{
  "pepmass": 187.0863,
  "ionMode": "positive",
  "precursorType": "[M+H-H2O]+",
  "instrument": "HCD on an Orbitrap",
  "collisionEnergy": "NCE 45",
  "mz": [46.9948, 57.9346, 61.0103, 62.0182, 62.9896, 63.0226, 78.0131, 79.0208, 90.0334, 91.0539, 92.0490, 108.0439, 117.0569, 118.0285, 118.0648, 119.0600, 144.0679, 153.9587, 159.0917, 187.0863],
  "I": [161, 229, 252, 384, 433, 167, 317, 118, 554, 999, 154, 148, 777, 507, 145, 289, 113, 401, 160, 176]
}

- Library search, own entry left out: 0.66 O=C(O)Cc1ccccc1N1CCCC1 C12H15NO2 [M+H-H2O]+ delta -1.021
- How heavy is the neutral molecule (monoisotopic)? 204.0899
- Candidate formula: C11H12N2O2
- Proposed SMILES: CC1=NN(c2ccc(C(=O)O)cc2)CC1
